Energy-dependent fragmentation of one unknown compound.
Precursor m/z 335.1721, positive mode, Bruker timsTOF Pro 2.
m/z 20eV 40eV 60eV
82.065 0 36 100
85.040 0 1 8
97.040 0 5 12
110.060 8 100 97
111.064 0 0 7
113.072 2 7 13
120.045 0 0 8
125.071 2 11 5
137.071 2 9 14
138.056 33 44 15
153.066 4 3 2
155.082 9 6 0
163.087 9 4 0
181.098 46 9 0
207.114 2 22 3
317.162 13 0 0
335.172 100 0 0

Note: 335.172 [C16H23N4O4+] is the top peak at low CE, replaced by 82.065 [C5H8N+] once the energy is high.
1. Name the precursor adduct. [M+H]+
2. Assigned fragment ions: 317.162 C16H21N4O3+; 207.114 C11H15N2O2+; 181.098 C9H13N2O2+; 138.056 C7H8NO2+; 137.071 C7H9N2O+; 125.071 C6H9N2O+; 113.072 C5H9N2O+; 110.060 C6H8NO+
3. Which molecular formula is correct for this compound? C16H22N4O4
4. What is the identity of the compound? 2-ethyl-N-[(3S,4S)-4-[(1-ethyl-1H-pyrazol-4-yl)oxy]oxolan-3-yl]-4-methyl-1,3-oxazole-5-carboxamide
5. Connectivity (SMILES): CCc1nc(C)c(C(=O)NC2COCC2Oc2cnn(CC)c2)o1
